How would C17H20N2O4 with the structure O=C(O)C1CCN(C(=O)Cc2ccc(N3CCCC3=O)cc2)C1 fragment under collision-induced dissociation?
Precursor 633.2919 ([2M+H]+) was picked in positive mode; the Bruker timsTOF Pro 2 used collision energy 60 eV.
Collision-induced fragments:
98.0613  0.25
116.0718  0.89
174.0921  1.00
202.0870  0.59
299.1393  0.18
317.1514  0.37
